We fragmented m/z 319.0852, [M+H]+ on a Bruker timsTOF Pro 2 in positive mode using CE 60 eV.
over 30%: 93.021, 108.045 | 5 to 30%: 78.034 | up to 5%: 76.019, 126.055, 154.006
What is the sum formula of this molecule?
C16H15ClN2O3
Anyone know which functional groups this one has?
amide; methoxy; benzene ring; pyridine; aryl chloride
Give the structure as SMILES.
c12cccc(Cl)c1OC(C)CN2C(=O)c1cc(OC)ccn1
